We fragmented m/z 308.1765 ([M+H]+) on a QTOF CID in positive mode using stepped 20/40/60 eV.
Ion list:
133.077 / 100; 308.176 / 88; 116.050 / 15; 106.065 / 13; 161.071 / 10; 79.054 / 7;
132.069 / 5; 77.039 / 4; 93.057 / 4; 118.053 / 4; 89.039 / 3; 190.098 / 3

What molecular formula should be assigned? C19H21N3O
What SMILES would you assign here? O=C(c1ccc2c(n1)CNCC2)N1CCC(c2ccccc2)C1
Compound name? 2-(3-phenylpyrrolidine-1-carbonyl)-5,6,7,8-tetrahydro-1,7-naphthyridine
